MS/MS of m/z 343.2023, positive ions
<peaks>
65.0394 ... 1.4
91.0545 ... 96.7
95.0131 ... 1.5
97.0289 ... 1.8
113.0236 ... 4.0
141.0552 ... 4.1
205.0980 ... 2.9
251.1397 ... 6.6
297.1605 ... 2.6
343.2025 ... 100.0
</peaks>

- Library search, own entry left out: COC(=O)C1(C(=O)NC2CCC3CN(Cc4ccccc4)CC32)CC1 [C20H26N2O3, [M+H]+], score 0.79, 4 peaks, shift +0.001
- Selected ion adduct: [M+H]+
- Give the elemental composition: C20H26N2O3
- Exercise: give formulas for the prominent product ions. 251.1397 C13H19N2O3+, 141.0552 C7H9O3+, 113.0236 C5H5O3+, 91.0545 C7H7+
- Fingerprint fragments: 91.0545 = benzyl/tropylium
- What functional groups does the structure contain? ester, amide, tertiary amine, benzene ring, pyrrolidine
- Structure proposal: CCOC(=O)C1(C(=O)N2CC3CN(Cc4ccccc4)CC3C2)CC1
- Instrument: Bruker timsTOF Pro 2
- CE: 20/40/60 eV combined
- Collision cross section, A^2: 184.6
